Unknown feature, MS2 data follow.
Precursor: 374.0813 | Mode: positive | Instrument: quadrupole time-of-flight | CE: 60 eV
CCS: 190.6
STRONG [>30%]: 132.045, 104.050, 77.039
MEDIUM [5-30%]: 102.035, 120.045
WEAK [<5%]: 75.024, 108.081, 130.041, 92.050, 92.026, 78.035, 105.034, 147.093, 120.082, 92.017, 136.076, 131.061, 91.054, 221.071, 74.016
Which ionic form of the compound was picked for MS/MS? [M+H]+. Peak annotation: 132.045 C8H6NO+, 120.045 C7H6NO+, 104.050 C7H6N+, 102.035 C7H4N+, 77.039 C6H5+. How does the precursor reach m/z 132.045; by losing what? C9H10N2O4S. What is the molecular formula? C17H15N3O5S. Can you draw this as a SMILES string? CN(C)S(=O)(=O)c1ccc2c(c1)oc(=O)n2Cc1nc2ccccc2o1.
